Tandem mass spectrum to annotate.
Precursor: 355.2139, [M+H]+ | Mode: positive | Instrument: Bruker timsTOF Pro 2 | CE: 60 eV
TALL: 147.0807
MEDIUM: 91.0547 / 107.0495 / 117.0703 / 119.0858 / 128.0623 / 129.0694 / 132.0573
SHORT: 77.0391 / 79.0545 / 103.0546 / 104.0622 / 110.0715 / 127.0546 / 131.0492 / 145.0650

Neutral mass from [M+H]+: 355.2139 - 1.0073 = 354.2066 Da.
Exam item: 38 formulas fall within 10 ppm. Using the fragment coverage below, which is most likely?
C17H27FN4O3 -0.3 ppm, 98%
C20H26N4O2 +3.0 ppm, 97%
C17H30N4O2S -6.6 ppm, 95%
C13H23FN10O +7.3 ppm, 100%
Tie-break: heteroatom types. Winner C20H26N4O2 (+3.0 ppm, RDBE 10); runner-up C13H23FN10O needs more element kinds.
Peak-by-peak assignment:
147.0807 C10H11O+, loss of C10H16N4O
132.0573 C7H6N3+, loss of C13H21NO2
128.0623 C10H8+, loss of C10H19N4O2
119.0858 C9H11+, loss of C11H16N4O2
117.0703 C9H9+, loss of C11H18N4O2
107.0495 C7H7O+, loss of C13H20N4O; hydroxybenzyl
91.0547 C7H7+, loss of C13H20N4O2; benzyl/tropylium
Fragment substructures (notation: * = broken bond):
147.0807 *CCc1ccc2c(c1)CCO2
132.0573 *CC(*)c1nnc2n1CCC2
So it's COC1CC(c2nnc3n2CCC3)N(CCc2ccc3c(c2)CCO3)C1, which fits C20H26N4O2.
